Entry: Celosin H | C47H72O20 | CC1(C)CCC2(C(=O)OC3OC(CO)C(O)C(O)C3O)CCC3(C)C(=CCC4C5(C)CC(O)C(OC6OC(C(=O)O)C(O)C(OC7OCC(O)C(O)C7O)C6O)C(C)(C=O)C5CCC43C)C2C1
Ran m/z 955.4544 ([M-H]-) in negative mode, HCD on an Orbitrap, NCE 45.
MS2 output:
59.0132=44.0 "C2H3O2-" / 71.0131=58.6 "C3H3O2-" / 72.9924=9.7 "C2HO3-" / 75.0080=27.2 "C2H3O3-" / 83.0131=9.9 "C4H3O2-" / 85.0288=44.8 "C4H5O2-" / 89.0237=61.6 "C3H5O3-" / 95.0131=31.8 "C5H3O2-" / 99.0080=40.6 "C4H3O3-" / 101.0237=13.1 "C4H5O3-" / 111.0080=35.3 "C5H3O3-" / 113.0237=100.0 "C5H5O3-" / 129.0185=7.6 "C5H5O4-" / 131.0342=13.0 "C5H7O4-" / 139.0028=51.7 / 157.0134=18.5 / 467.3169=20.5 / 485.3273=37.2 / 581.3499=19.3 / 599.3605=8.7
